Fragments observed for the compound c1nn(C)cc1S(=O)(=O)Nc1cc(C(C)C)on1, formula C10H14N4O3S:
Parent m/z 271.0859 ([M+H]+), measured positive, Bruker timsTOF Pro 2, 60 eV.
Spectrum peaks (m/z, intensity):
BIG PEAKS (> 30 %)	80.0499 [C5H6N+], 81.0447 [C4H5N2+], 83.0604 [C4H7N2+], 94.0653 [C6H8N+], 120.0556, 145.0065 [C4H5N2O2S+]
MID-SIZE PEAKS (5–30 %)	67.0541, 68.0134 [C3H2NO+], 68.0502 [C4H6N+], 82.0528 [C4H6N2+], 93.0448 [C5H5N2+], 97.0399, 108.0532, 108.0567, 111.0554 [C5H7N2O+], 129.0123 [C4H5N2OS+]
CCS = 160.3
